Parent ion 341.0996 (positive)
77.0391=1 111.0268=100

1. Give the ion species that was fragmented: [M+H]+
2. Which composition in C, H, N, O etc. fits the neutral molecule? C15H20N2O3S2
3. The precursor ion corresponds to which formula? C15H21N2O3S2+
4. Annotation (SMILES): COc1cc(NCc2ccc(C)s2)ccc1S(=O)(=O)N(C)C
5. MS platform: Bruker timsTOF Pro 2
6. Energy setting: 40 eV
7. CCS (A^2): 181.1
